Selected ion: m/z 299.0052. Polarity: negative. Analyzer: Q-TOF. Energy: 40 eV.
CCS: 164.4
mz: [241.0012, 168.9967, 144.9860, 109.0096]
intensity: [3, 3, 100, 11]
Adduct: [M-H]-
Formula: C12H10ClFN2O2S
Fragments: 241.0012 C10H7ClFN2S-, 144.9860 C6H3ClFO-, 109.0096 C6H2FO-
Groups: amide; benzene ring; thiazole; aryl fluoride; aryl chloride
Smiles: c1(F)ccc(OCC(=O)Nc2scnc2C)cc1Cl
